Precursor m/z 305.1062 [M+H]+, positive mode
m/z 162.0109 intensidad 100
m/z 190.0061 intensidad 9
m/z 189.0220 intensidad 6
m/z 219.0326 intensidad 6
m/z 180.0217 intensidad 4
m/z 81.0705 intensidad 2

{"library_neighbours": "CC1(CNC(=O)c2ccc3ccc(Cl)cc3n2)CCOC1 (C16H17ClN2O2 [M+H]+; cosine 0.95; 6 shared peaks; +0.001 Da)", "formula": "C16H17ClN2O2", "groups": "amide; benzene ring; pyridine; aryl chloride", "smiles": "O=C(NCC1CCCOC1)c1ccc2ccc(Cl)cc2n1", "instrument": "Bruker timsTOF Pro 2", "collision_energy": "40 eV", "ccs": "172.0"}
